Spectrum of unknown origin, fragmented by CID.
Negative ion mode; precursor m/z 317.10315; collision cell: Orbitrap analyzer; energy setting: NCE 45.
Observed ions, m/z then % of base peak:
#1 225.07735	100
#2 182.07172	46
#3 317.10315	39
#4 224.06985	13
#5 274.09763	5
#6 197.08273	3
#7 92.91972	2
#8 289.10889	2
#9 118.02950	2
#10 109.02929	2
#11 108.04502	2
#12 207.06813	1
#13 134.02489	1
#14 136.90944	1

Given [M-H]-, one obtains M = 317.10315 + 1.0073 = 318.1104 Da.
32 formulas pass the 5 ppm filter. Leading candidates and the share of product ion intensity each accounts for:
C10H18N6O4S -1.9 ppm, 98%
C18H14N4O2 -3.9 ppm, 98%
C9H16FN8O2P -4.3 ppm, 98%
C10H16ClFN8O -4.8 ppm, 98%
Equal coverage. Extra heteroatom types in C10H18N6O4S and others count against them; C18H14N4O2 stands (-3.9 ppm, RDBE 14).
Interpreting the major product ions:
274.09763 C17H12N3O-, loss of CHNO
225.07735 C12H9N4O-, loss of C6H4O
182.07172 C11H8N3-, loss of C7H5NO2
Explained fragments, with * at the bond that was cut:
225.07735 *Oc1ncnc2[nH]c(-c3cccc(N)c3)cc12
Assign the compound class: Pyrroles / Substituted pyrroles
Solution: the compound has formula C18H14N4O2 and SMILES Nc1cccc(-c2cc3c(Oc4cccc(O)c4)ncnc3[nH]2)c1.
